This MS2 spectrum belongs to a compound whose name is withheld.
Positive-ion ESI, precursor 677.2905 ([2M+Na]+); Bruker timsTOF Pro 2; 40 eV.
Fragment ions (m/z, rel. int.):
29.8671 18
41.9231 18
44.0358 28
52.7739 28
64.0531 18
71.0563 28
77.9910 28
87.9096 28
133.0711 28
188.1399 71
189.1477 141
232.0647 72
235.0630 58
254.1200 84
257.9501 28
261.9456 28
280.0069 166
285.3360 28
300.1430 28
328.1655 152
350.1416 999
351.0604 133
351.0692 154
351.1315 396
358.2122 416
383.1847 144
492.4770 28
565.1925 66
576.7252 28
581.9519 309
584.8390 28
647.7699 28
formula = C16H25NO4S
groups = methoxy; sulfonamide; benzene ring
smiles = COc1ccccc1S(=O)(=O)NCCOC1CCCCCC1
